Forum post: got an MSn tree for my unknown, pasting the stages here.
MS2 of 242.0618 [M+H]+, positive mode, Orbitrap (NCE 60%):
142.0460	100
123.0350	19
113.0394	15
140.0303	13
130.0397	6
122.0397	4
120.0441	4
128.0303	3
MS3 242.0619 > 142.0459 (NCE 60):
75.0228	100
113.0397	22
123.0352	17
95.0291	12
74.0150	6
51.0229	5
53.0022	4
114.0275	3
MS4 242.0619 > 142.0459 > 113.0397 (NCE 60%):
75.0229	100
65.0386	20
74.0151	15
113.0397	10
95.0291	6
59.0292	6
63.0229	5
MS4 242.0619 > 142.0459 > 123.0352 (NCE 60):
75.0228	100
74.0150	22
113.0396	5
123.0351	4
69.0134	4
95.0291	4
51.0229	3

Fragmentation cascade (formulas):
C11H10F2NO3+ -(C4H4O3)-> C7H6F2N+
Question: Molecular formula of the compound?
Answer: C11H9F2NO3
Question: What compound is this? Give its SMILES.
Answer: O=C(O)C1CC(=O)N(c2c(F)cccc2F)C1
